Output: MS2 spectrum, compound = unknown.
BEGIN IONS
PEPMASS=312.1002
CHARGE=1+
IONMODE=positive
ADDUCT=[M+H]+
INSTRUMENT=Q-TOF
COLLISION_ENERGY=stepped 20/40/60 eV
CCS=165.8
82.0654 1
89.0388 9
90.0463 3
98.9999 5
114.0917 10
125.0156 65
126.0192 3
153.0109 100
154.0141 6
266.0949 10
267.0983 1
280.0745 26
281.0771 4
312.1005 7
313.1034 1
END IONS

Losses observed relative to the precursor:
CH4O (methanol) to 280.0745; CH2O2 (formic acid (or H2O + CO)) to 266.0949
Formula:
C15H18ClNO4
Groups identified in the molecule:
carboxylic acid, amide, methoxy, benzene ring, pyrrolidine, aryl chloride
Molecular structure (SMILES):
COCC1(C(=O)O)CCCN1C(=O)c1cccc(Cl)c1C
Which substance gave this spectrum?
1-(3-chloro-2-methylbenzoyl)-2-(methoxymethyl)pyrrolidine-2-carboxylic acid
